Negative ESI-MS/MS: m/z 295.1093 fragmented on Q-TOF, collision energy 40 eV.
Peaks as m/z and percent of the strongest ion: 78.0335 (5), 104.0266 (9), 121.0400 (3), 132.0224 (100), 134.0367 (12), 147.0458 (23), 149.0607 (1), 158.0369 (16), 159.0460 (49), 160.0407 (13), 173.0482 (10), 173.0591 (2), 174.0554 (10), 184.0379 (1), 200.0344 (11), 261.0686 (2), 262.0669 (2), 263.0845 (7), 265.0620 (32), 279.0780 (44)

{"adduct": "[M-H]-", "neutral_mass": "296.1161", "precursor_ion": "C17H15N2O3-", "fragments": "279.0780 C16H11N2O3-; 265.0620 C15H9N2O3-; 200.0344 C11H6NO3-; 159.0460 C10H7O2-; 158.0369 C10H6O2-; 147.0458 C9H7O2-; 134.0367 C8H6O2-; 132.0224 C8H4O2-", "formula": "C17H16N2O3", "rdbe": "11", "groups": "amide, methoxy, benzene ring, pyridine, furan", "smiles": "COc1cccc2cc(C(C)NC(=O)c3cccnc3)oc12"}
